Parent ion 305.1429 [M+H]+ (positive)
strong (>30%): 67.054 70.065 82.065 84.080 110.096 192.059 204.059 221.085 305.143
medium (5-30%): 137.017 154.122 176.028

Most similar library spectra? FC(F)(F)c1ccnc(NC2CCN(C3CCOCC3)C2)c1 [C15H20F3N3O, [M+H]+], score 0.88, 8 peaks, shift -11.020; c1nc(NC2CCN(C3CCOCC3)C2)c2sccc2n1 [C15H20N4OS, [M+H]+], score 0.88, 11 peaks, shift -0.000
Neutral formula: C15H20N4OS
Composition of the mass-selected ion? C15H21N4OS+
Structure, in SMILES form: c1cc2sc(NC3CCN(C4CCOCC4)C3)nc2cn1
Instrument: Orbitrap ID-X
Energy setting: NCE 45
